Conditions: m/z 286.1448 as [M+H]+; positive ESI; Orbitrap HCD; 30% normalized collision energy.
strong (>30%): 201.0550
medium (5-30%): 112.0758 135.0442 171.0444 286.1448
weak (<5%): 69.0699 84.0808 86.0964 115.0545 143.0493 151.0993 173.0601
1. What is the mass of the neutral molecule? 285.1365
2. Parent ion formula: C17H20NO3+
3. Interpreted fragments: 201.0550 C12H9O3+; 173.0601 C11H9O2+; 171.0444 C11H7O2+; 143.0493 C10H7O+; 135.0442 C8H7O2+; 112.0758 C6H10NO+; 86.0964 C5H12N+; 69.0699 C5H9+
4. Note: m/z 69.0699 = C5H9+
5. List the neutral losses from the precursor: C5H11N (piperidine) to 201.0550
6. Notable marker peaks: 84.0808 = tetrahydropyridinium (piperidine type)
7. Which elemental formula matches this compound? C17H19NO3
8. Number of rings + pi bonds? 9
9. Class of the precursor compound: Alkaloids and derivatives
10. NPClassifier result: Alkaloids / Lysine alkaloids / Piperidine alkaloids
11. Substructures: amide, benzene ring, piperidine
12. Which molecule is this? piperine
13. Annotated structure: O=C(C=CC=Cc1ccc2c(c1)OCO2)N1CCCCC1
14. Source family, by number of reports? Piperaceae
